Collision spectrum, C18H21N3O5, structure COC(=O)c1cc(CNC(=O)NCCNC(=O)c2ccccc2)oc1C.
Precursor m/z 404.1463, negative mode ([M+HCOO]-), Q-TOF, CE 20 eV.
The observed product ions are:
major (> 30 %) | 168.066 [C8H10NO3-]	358.140 [C18H20N3O5-]	163.087 [C9H11N2O-]
moderate (5–30 %) | 136.040 [C7H6NO2-]
minor (≤ 5 %) | 189.067 [C10H9N2O2-]	206.094 [C10H12N3O2-]
Ion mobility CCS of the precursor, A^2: 200.2
